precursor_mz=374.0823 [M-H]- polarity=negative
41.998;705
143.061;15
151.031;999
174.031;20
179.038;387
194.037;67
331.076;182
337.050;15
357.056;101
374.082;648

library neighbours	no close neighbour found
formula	C17H15ClFN5O2
fragments	357.056 C17H11ClFN4O2-; 331.076 C16H13ClFN4O-; 179.038 C9H8ClN2-; 151.031 C7H4FN2O-; 41.998 CNO-
smiles	CCc1nc2ccc(Cl)cn2c1C(=O)Nc1ccc(F)c(NC(N)=O)c1
instrument	Orbitrap ID-X, MSn scans merged into one pseudo-MS2
collision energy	NCE 20/30/40/60 merged
